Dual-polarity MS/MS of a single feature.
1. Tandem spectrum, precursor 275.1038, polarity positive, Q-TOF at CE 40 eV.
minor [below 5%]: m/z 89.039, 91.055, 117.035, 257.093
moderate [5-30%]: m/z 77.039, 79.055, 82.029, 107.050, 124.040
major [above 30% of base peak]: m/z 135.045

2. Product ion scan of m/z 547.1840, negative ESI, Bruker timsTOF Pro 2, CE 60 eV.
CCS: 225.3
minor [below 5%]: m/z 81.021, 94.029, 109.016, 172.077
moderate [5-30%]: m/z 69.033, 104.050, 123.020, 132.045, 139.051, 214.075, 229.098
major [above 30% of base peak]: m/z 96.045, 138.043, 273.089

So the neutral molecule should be 274.0965 from 275.1038 as [M+H]+; 274.0956 from 547.1840 as [2M-H]-.
Formula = C14H14N2O4
Fragments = from the [M+H]+ precursor, 135.045 C8H7O2+, 124.040 C6H6NO2+, 107.050 C7H7O+, 82.029 C4H4NO+, 77.039 C6H5+
Smiles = Cc1noc(C)c1C(=O)NCc1cccc(C(=O)O)c1
